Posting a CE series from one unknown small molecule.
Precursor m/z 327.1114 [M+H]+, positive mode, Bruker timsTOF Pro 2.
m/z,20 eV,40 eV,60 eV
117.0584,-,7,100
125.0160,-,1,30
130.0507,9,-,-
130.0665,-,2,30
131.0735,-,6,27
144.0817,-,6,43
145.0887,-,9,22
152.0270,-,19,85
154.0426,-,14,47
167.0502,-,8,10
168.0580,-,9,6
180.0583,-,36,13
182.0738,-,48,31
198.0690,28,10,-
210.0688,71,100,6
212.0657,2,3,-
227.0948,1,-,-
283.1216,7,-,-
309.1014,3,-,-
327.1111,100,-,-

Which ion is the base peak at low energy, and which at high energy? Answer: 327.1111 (C15H20ClN2O4+) and 117.0584 (C8H7N+), respectively.
Q: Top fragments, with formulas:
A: 210.0688 C11H13ClNO+; 198.0690 C10H13ClNO+; 182.0738 C10H13ClN+; 180.0583 C10H11ClN+; 154.0426 C8H9ClN+; 152.0270 C8H7ClN+; 145.0887 C10H11N+; 144.0817 C10H10N+
Q: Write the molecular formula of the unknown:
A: C15H19ClN2O4
Q: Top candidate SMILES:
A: CC(C(=O)O)C(=O)NCc1cc(Cl)ccc1N1CCOCC1
